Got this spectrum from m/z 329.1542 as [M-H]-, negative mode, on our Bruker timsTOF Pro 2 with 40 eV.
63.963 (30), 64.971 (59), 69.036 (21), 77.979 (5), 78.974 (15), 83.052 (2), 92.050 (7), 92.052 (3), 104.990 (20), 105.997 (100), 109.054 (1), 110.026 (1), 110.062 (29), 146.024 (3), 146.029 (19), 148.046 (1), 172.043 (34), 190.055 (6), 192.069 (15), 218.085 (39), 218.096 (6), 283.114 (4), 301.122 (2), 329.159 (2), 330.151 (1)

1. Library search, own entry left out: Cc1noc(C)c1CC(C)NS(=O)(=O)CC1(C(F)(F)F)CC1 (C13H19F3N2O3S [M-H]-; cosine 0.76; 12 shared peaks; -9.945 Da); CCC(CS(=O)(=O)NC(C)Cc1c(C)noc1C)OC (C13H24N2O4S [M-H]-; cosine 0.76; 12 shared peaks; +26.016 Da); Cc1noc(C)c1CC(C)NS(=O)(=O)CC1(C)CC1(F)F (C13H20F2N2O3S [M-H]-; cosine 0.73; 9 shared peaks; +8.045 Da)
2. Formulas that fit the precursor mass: C13H20F2N6O2 (-0.3 ppm), C15H26N2O4S (+0.4 ppm), C13H28F2N2OS2 (+1.1 ppm), C19H18N6 (+6.6 ppm), C14H29Cl2FN2O (-7.9 ppm); 46 CHNOPSFCl formulas within 10 ppm
3. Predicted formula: C15H26N2O4S
4. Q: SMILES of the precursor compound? CCOC1(CS(=O)(=O)NC(C)Cc2c(C)noc2C)CCC1
5. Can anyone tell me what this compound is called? N-[1-(3,5-dimethyl-1,2-oxazol-4-yl)propan-2-yl]-1-(1-ethoxycyclobutyl)methanesulfonamide
